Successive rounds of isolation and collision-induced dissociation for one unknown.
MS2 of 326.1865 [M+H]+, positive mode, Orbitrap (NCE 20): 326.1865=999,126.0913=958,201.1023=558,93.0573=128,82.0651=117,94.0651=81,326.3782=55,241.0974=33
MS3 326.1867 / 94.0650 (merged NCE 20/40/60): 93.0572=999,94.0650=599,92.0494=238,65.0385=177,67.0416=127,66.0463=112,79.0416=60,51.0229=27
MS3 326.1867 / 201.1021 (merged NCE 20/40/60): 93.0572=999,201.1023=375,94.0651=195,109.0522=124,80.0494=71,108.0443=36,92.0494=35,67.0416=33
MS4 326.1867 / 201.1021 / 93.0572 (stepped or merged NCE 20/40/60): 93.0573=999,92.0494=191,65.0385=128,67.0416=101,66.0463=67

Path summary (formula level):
C19H24N3O2+, minus C13H16N2O2 gives C6H8N+
C19H24N3O2+, minus C7H11NO gives C12H13N2O+, minus C6H6NO gives C6H7N+
Question: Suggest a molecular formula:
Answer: C19H23N3O2
Question: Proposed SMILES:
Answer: N(C(=O)CCC1CCNC1)c1ccc(OCc2ccncc2)cc1
